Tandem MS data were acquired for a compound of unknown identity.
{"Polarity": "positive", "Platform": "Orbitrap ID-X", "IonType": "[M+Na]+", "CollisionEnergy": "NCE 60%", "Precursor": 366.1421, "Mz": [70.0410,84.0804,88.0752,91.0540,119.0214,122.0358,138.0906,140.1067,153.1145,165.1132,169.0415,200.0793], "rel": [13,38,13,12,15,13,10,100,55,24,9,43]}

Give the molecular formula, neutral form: C18H21N3O4
Propose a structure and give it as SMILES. COc1ccccc1OCC(=O)N1CCCC(Oc2ncccn2)C1
